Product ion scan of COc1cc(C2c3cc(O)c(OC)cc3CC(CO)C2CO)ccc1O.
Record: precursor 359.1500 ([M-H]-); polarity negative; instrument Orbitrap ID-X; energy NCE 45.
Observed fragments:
159.044,75; 313.107,100; 344.124,77
